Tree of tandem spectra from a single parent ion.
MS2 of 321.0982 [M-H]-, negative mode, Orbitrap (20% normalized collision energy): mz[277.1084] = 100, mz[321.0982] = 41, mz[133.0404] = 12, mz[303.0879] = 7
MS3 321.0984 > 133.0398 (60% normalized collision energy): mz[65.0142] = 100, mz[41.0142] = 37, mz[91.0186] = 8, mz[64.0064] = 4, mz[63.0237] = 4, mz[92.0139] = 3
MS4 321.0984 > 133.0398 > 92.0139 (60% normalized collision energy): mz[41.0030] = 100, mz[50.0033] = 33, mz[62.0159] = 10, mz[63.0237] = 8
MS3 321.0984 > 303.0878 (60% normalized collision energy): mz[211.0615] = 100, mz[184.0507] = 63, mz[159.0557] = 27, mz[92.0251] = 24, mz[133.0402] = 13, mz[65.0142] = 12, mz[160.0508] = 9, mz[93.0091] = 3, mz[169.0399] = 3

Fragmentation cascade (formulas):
C17H13N4O3- -(H2O)-> C17H11N4O2-
Formula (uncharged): C17H14N4O3. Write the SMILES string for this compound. O=C(O)c1ccccc1Nc1ccnc(Nc2cccc(O)c2)n1. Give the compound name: 4-anilinopyrimidine 8c.
